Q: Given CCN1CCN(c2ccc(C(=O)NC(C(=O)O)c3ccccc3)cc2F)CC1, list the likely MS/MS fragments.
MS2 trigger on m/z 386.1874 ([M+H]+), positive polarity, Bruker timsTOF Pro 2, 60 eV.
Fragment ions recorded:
# MID-SIZE PEAKS
255.0935 [C15H12FN2O+], 136.0561 [C8H7FN+], 132.0444 [C8H6NO+], 118.0653 [C8H8N+], 109.0453 [C7H6F+], 84.0808 [C5H10N+], 79.0545 [C6H7+], 77.0385 [C6H5+], 72.0809 [C4H10N+]
# BIG PEAKS
271.1248 [C16H16FN2O+], 269.1089 [C16H14FN2O+], 181.0778 [C9H10FN2O+], 164.0511 [C9H7FNO+], 138.0715 [C8H9FN+], 137.0640 [C8H8FN+], 91.0542 [C7H7+]
CCS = 209.0
